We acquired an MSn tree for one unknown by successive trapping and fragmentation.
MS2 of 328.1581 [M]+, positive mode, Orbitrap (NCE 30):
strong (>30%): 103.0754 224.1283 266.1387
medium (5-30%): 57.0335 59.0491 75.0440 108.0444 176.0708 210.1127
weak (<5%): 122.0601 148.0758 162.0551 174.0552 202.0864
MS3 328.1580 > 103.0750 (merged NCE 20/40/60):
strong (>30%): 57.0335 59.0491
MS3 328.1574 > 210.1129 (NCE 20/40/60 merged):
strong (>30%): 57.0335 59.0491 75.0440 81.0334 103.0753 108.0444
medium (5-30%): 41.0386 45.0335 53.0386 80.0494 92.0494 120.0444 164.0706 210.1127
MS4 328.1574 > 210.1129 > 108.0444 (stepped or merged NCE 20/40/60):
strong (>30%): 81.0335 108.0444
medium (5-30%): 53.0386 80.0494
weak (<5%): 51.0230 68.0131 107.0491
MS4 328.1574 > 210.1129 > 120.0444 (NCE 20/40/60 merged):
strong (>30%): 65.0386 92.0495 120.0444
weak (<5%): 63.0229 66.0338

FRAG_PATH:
C16H26NO4S+ -(C11H15NO2S)-> C5H11O2+
C16H26NO4S+ -(C5H10OS)-> C11H16NO3+ -(C5H10O2)-> C6H6NO+
C16H26NO4S+ -(C5H10OS)-> C11H16NO3+ -(C4H10O2)-> C7H6NO+
1. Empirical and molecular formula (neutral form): C16H26NO4S+
2. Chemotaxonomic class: Phenol ethers
3. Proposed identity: Suplatast
4. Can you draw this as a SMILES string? CCOCC(O)COc1ccc(NC(=O)CC[S+](C)C)cc1
